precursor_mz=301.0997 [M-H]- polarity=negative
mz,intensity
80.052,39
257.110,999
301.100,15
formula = C16H15FN2O3
fragments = 257.110 C15H14FN2O-
rdbe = 10
smiles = Cc1[nH]ccc1C(=O)N1CCc2cc(F)c(C(=O)O)cc2C1
name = 6-fluoro-2-(2-methyl-1H-pyrrole-3-carbonyl)-1,2,3,4-tetrahydroisoquinoline-7-carboxylic acid
instrument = Bruker timsTOF Pro 2
collision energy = 20 eV
ccs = 165.9
